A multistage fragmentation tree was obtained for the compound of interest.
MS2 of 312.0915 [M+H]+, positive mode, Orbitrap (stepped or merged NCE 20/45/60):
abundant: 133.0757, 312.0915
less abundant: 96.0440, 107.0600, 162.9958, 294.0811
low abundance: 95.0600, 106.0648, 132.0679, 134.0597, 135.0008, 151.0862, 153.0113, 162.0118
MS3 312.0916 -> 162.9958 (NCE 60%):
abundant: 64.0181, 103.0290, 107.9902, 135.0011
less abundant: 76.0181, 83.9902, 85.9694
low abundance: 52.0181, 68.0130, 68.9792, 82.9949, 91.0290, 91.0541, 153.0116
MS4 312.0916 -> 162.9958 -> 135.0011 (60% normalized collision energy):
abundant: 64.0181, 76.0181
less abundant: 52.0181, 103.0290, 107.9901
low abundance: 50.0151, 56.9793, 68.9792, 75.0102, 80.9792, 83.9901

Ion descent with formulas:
C15H14N5OS+ -(C8H11N3)-> C7H3N2OS+ -(CO)-> C6H3N2S+
1. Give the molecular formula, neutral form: C15H13N5OS
2. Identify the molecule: N-[1-(pyridin-2-yl)azetidin-3-yl]-2,1,3-benzothiadiazole-5-carboxamide
3. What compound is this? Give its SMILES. n1snc2ccc(C(=O)NC3CN(c4ccccn4)C3)cc12
